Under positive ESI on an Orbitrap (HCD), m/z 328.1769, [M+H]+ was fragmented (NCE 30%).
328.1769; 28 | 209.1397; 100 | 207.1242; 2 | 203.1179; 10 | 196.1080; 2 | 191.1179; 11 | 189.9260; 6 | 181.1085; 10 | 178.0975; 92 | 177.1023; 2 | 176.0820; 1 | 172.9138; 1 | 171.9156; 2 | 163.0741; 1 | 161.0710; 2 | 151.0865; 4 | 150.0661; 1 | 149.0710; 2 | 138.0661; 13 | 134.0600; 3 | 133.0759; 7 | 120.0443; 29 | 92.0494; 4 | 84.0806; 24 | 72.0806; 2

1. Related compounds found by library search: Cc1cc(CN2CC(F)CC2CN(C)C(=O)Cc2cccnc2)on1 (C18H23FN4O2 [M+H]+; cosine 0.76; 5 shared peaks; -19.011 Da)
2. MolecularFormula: C17H21N5O2
3. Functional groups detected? amide; methoxy; pyridine; pyrrolidine
4. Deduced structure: COc1nccnc1N1CCC(N(C)C(=O)Cc2cccnc2)C1
